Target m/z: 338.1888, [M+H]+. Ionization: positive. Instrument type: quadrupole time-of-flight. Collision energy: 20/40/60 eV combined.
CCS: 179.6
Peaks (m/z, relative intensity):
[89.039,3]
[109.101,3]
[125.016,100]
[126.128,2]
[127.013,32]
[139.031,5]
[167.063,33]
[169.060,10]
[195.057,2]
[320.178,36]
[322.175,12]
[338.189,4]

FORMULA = C19H28ClNO2
GROUPS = amide, alcohol, benzene ring, piperidine, aryl chloride
SMILES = CCCC1(O)CCN(C(=O)C(C)(C)Cc2cccc(Cl)c2)CC1
NAME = 3-(3-chlorophenyl)-1-(4-hydroxy-4-propylpiperidin-1-yl)-2,2-dimethylpropan-1-one
